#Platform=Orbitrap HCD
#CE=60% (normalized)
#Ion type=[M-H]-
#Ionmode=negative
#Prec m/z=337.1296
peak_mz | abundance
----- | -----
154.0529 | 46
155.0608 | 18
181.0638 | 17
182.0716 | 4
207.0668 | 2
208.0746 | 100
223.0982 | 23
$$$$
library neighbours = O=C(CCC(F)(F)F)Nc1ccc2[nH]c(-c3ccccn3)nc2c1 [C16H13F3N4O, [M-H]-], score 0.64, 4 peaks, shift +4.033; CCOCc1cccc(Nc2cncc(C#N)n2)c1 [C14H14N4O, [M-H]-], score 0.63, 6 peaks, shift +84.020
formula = C18H18N4O3
smiles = C(=O)(Nc1cnc2c(c1)c(C)nn2-c1ccccc1)C1(O)CCOC1
